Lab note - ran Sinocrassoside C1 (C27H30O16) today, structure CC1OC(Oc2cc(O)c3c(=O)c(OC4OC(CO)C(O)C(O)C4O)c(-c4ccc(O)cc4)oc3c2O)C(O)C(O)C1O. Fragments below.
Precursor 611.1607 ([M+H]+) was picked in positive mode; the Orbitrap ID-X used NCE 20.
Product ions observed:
303.0498: 100 (C15H11O7+), 449.1073: 9 (C21H21O11+), 85.0280: 4 (C4H5O2+)
